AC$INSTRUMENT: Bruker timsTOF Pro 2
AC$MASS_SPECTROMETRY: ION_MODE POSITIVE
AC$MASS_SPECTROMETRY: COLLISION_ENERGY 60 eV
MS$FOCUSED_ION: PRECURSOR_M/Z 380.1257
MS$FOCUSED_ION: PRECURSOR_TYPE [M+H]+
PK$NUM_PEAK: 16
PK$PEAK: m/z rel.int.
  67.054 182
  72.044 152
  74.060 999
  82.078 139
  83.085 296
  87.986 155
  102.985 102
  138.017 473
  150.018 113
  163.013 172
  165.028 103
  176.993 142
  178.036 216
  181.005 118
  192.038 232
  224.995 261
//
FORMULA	C15H20F3N3O3S
SMILES	CC(C(=O)NC1CCCCC1)S(=O)Cc1nc(O)cc(C(F)(F)F)n1
